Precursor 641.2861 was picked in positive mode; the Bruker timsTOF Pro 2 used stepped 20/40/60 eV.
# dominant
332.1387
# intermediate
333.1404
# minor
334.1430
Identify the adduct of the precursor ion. [2M+Na]+
Computed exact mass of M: 309.1489
Determine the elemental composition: C15H20FN3O3
